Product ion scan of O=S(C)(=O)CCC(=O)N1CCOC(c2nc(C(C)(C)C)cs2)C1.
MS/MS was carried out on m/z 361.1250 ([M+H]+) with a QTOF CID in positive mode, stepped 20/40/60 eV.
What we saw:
Peak m/z  RelativeIntensity  assignment
98.061  13  C5H8NO+
156.085  14  C8H14NS+
168.084  8  C9H14NS+
184.079  9  C9H14NOS+
210.095  24  C11H16NOS+
227.122  21  C11H19N2OS+
281.132  22  C14H21N2O2S+
361.126  100  C15H25N2O4S2+
CCS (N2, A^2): 171.9
